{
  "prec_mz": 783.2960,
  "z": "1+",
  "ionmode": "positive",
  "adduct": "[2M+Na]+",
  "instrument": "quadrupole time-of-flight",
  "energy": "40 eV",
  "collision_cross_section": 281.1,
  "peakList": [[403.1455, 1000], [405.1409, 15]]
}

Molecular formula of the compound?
C22H21FN2O3
Report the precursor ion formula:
C44H42F2N4NaO6+
